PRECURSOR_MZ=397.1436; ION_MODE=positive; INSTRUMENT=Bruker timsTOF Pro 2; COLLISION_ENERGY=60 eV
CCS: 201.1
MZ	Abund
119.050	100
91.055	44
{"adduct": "[M+H]+", "candidate_formulas": "C21H21ClN4O2 (+2.6 ppm), C13H26Cl2N8S (-3.8 ppm), C16H27ClFN2O4P (-4.5 ppm), C11H27ClF2N6OS2 (+4.8 ppm), C10H27F2N6O2PS2 (+5.2 ppm); 159 CHNOPSFCl formulas within 10 ppm", "formula": "C21H21ClN4O2", "fragments": "119.050 C8H7O+, 91.055 C7H7+", "smiles": "Cc1ccc(C(=O)N2CCN(Cc3nnc(-c4ccccc4Cl)o3)CC2)cc1"}
